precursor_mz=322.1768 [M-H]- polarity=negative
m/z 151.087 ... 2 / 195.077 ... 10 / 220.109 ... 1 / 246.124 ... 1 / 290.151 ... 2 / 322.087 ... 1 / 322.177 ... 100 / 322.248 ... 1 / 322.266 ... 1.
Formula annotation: C16H25N3O4. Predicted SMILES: CCc1c(C(=O)N2CCOCC2CCOC)[nH]c(C)c1C(N)=O. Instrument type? Orbitrap ID-X. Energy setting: NCE 20.
